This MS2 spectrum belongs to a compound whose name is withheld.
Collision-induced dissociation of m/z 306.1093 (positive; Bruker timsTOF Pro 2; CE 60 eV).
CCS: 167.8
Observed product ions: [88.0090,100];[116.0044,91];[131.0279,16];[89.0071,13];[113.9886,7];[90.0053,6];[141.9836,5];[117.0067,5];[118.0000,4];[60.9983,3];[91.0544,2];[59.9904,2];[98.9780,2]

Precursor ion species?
[M+H]+
Uncharged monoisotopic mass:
305.1010
Which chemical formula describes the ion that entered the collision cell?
C12H18F2N3O2S+
Peak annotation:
141.9836 C4H2N2O2S+; 131.0279 C4H7N2OS+; 113.9886 C3H2N2OS+; 88.0090 C2H4N2S+
Give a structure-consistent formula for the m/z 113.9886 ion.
C3H2N2OS+
What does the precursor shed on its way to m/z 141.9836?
C8H16F2N
What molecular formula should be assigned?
C12H17F2N3O2S
Sum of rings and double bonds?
5
Which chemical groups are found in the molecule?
methoxy, urea, thiazole
Write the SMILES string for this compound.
COc1cnc(NC(=O)NCCC2CCC(F)(F)C2)s1
